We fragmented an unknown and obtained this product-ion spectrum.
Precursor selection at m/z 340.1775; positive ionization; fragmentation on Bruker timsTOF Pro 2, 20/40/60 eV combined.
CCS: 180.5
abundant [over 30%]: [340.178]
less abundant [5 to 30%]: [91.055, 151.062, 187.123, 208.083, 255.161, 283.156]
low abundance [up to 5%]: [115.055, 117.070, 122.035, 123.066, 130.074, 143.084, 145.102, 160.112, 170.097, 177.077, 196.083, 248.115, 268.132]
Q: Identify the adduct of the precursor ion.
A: [M+H]+
Q: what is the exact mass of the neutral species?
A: 339.1695
Q: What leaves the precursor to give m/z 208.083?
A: C10H12
Q: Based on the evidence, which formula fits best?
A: C18H21N5O2
Q: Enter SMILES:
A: c1(=O)n(C)c(=O)c2[nH]c(N3CCCC(c4ccccc4)C3)nc2n1C
Q: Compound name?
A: 1,3-dimethyl-8-(3-phenylpiperidin-1-yl)-2,3,6,7-tetrahydro-1H-purine-2,6-dione
